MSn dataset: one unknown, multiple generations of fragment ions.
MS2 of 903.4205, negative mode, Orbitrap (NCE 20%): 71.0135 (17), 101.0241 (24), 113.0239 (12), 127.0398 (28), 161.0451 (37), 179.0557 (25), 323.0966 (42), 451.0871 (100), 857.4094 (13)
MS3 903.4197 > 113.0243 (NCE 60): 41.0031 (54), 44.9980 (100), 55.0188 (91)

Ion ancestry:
C43H67O20- -(C38H62O17)-> C5H5O3-
Which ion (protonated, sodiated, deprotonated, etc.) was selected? [M+HCOO]-
Neutral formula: C42H66O18
Superclass/class: Steroid lactones
SMILES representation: COC1CC(OC2CCC3(C)C(CCC4C3CCC3(C)C(C5=CC(=O)OC5)C(O)CC43O)C2)OC(C)C1OC1OC(COC2OC(CO)C(O)C(O)C2O)C(O)C(O)C1O
